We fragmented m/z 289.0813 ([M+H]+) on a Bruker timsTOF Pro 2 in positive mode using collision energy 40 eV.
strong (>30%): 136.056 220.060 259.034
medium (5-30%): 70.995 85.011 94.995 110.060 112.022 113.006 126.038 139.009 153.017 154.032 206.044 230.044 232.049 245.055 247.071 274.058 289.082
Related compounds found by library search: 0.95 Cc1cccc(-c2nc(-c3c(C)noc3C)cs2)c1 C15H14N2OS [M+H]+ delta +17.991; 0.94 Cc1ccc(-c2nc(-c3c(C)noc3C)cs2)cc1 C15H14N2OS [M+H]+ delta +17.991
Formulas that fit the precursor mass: C17H17ClS (+0.3 ppm), C15H13FN2OS (+2.6 ppm), C8H18Cl2N4O3 (-5.5 ppm), C15H8N6O (-6.7 ppm), C8H10F2N8S (+8.0 ppm); 48 CHNOPSFCl formulas within 10 ppm
Molecular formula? C15H13FN2OS
Product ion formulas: 274.058 C14H11FN2OS+; 259.034 C13H8FN2OS+; 247.071 C13H12FN2S+; 245.055 C13H10FN2S+; 232.049 C12H9FN2S+
Substructures: benzene ring; thiazole; aryl fluoride
Structural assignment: Cc1cc(-c2nc(-c3c(C)noc3C)cs2)ccc1F
